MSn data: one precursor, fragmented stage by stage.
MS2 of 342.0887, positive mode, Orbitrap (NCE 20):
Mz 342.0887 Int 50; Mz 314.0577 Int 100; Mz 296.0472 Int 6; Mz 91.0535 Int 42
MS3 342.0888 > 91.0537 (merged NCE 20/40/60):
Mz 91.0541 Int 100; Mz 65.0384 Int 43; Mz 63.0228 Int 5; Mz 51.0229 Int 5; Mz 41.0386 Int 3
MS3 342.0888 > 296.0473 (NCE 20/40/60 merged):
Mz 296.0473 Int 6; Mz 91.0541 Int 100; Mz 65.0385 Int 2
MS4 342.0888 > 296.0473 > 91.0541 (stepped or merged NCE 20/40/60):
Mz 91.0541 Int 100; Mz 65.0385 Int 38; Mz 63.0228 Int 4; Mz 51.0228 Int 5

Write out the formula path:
C19H17ClNO3+ -(C12H10ClNO3)-> C7H7+
C19H17ClNO3+ -(C2H6O)-> C17H11ClNO2+ -(C10H4ClNO2)-> C7H7+
In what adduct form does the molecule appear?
[M+H]+
Which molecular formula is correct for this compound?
C19H16ClNO3
What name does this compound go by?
ethyl 4-(benzyloxy)-7-chloro-3-quinolinecarboxylate
What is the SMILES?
CCOC(=O)c1cnc2cc(Cl)ccc2c1OCc1ccccc1
